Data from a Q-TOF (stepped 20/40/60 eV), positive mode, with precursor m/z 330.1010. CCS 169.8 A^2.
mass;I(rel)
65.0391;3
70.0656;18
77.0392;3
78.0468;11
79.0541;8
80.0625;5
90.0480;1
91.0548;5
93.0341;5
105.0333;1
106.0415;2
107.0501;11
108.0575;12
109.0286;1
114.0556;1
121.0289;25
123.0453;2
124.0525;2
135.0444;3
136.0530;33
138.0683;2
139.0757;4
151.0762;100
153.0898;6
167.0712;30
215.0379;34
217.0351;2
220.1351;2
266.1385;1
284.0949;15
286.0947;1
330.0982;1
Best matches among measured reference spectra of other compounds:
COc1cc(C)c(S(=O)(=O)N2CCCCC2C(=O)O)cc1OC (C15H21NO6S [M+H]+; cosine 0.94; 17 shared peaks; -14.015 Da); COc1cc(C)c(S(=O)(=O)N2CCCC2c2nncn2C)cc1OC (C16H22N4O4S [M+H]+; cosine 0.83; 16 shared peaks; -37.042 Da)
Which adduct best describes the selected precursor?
[M+H]+
Monoisotopic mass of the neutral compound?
329.0933
Candidate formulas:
C14H19NO6S (+1.3 ppm), C16H16N3O3P (+2.4 ppm), C11H17F2NO8 (+4.6 ppm); 61 CHNOPSFCl formulas within 10 ppm
State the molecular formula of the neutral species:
C14H19NO6S
Notable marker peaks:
77.0392 = phenyl; 70.0656 = pyrrolinium (proline/pyrrolidine immonium)
What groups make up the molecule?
carboxylic acid; methoxy; sulfonamide; benzene ring; pyrrolidine
Q: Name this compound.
1-(4,5-dimethoxy-2-methylbenzenesulfonyl)pyrrolidine-2-carboxylic acid
Structure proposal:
O(C)c1cc(S(=O)(=O)N2CCCC2C(=O)O)c(C)cc1OC
